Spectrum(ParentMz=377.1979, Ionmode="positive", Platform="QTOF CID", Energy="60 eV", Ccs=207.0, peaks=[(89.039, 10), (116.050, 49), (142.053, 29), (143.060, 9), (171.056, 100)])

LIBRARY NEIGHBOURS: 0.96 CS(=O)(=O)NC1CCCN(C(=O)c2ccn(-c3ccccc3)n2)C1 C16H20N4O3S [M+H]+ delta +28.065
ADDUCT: [M+H]+
FORMULA: C22H24N4O2
PRECURSOR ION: C22H25N4O2+
SMILES: c1cc(C(=O)Nc2ccc(CC(=O)N(CC)CC)cc2)nn1-c1ccccc1
